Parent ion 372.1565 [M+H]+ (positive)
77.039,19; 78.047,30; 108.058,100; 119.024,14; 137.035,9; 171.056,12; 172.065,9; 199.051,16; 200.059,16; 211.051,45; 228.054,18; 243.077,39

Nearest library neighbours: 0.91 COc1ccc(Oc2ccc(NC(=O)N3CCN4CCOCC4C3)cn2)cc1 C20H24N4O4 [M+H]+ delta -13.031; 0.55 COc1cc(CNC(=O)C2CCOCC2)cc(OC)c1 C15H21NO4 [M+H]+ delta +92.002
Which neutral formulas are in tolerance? C19H21N3O5 (+3.0 ppm), C14H19F2N7O3 (-6.8 ppm), C16H23ClFN5O2 (-8.6 ppm); 77 CHNOPSFCl formulas within 10 ppm
Which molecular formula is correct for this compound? C19H21N3O5
Fragment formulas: 243.077 C13H11N2O3+; 211.051 C12H7N2O2+; 200.059 C11H8N2O2+; 199.051 C11H7N2O2+; 119.024 C6H3N2O+; 108.058 C5H6N3+; 78.047 C6H6+; 77.039 C6H5+
Enter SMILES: COc1ccc(Oc2ccc(NC(=O)N3CCCC(C(=O)O)C3)cn2)cc1
Which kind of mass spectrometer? Bruker timsTOF Pro 2
Energy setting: 60 eV
Collision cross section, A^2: 194.6
